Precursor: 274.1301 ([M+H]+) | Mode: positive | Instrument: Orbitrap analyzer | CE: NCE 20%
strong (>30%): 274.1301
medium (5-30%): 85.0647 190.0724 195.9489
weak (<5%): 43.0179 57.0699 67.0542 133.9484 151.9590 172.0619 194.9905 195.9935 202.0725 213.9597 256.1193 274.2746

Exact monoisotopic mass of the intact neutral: 273.1226
Formula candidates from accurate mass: C13H15N5O2 (+0.9 ppm), C7H21Cl2N7 (-2.7 ppm), C10H16FN5O3 (-3.3 ppm); 8 CHNOPSFCl formulas within 5 ppm
What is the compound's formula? C13H15N5O2
PRECURSOR_FORMULA: C13H16N5O2+
Do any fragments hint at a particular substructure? 57.0699 = butyl cation
Candidate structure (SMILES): O=C(Nc1cnn(CC2CCCO2)c1)c1cnccn1
